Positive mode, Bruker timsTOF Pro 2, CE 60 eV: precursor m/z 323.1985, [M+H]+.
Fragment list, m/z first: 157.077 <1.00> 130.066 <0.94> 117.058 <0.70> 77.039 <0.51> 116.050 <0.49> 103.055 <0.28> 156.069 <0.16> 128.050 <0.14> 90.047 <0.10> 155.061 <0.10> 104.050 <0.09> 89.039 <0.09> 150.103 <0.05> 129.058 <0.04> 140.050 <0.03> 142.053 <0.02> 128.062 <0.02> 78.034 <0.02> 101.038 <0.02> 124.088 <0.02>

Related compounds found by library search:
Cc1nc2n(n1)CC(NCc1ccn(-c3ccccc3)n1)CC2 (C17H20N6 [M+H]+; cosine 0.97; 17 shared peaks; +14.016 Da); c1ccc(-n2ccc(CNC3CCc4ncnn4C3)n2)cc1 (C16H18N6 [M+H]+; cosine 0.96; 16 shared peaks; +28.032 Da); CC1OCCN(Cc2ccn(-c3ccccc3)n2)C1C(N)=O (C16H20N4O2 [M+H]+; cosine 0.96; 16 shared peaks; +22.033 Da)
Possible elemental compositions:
C18H22N6 (+2.0 ppm), C15H28F2N2OS (+6.8 ppm), C12H27ClN6O2 (+8.8 ppm); 25 CHNOPSFCl formulas within 10 ppm
Molecular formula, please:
C18H22N6
Which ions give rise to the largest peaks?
157.077 C10H9N2+, 156.069 C10H8N2+, 155.061 C10H7N2+, 150.103 C8H12N3+, 140.050 C10H6N+, 128.050 C9H6N+, 77.039 C6H5+
Which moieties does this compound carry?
secondary amine, benzene ring, pyrazole
Candidate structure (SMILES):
CCc1nc2n(n1)CC(NCc1ccn(-c3ccccc3)n1)CC2
